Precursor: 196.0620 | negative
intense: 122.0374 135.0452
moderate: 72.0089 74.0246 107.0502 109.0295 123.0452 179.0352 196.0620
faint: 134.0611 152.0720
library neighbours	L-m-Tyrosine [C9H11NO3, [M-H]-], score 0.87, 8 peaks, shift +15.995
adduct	[M-H]-
neutral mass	197.0688
formula	C9H11NO4
precursor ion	C9H10NO4-
diagnostic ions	74.0246 = glycinate
class	Carboxylic acids and derivatives
smiles	NC(Cc1ccc(O)c(O)c1)C(=O)O
name	Dl-dopa
reported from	Mucuna pruriens, Vicia faba, among others
instrument	Orbitrap ID-X
collision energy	NCE 30
